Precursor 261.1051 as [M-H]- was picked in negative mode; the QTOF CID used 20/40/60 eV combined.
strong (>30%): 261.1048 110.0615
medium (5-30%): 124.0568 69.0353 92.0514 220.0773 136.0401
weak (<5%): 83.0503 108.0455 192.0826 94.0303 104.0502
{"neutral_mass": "262.1118", "formula": "C14H15FN2O2", "precursor_ion": "C14H14FN2O2-", "smiles": "Cc1ccc(NC(=O)Cc2c(C)noc2C)cc1F"}
